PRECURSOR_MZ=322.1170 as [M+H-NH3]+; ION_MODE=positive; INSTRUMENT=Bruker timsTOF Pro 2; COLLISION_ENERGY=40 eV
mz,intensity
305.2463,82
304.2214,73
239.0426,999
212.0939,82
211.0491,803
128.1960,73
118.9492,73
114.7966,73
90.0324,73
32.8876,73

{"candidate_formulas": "C16H17F3N4O (+2.4 ppm), C12H24FN4O2PS (+6.2 ppm), C12H23ClF4N2O2 (-6.3 ppm); 56 CHNOPSFCl formulas within 10 ppm", "formula": "C16H17F3N4O", "precursor_ion": "C16H15F3N3O+", "fragments": "239.0426 C11H6F3N2O+; 212.0939 C13H12N2O+; 211.0491 C10H6F3N2+", "rdbe": "9", "smiles": "NC1CCCN(C(=O)c2cccc(-n3nccc3C(F)(F)F)c2)C1"}
